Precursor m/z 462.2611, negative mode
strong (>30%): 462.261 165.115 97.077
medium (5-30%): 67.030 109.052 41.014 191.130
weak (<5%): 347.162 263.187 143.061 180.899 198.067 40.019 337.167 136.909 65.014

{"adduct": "[M-H]-", "neutral_mass": "463.2696", "formula": "C25H33N7O2", "class": "Azoles / Imidazoles", "smiles": "c1cc(CNC(=O)c2cnc(NCCCC)nc2NC2CCC(O)CC2)ccc1-n1ccnc1", "instrument": "Orbitrap ID-X, MSn scans merged into one pseudo-MS2", "collision_energy": "stepped or merged NCE 20/40/45/60"}
